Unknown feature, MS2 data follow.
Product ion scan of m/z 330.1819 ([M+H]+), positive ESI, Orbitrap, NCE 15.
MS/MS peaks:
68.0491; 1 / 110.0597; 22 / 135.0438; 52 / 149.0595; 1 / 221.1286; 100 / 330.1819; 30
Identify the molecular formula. C18H23N3O3. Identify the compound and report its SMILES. COc1ccccc1C(=O)N1CCN(Cc2c(C)noc2C)CC1.
